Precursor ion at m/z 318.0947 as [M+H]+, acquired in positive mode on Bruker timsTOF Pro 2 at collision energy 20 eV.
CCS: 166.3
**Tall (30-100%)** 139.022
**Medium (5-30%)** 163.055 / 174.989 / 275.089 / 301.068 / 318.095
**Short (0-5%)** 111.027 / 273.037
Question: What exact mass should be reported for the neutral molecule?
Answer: 317.0868
Question: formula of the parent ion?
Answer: C12H20N3O3S2+
Question: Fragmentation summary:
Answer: 301.068 C12H17N2O3S2+, 275.089 C11H19N2O2S2+, 174.989 C6H7O2S2+, 163.055 C5H11N2O2S+
Question: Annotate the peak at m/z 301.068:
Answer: C12H17N2O3S2+
Question: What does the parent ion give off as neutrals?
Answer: H3N (ammonia) to 301.068, CHNO (isocyanic acid) to 275.089
Question: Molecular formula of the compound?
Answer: C12H19N3O3S2
Question: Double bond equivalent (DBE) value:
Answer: 5
Question: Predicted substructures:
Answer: sulfonamide; urea; thiophene
Question: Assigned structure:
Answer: C1CN(C(N)=O)CCN(S(=O)(=O)c2sc(C)cc2C)C1
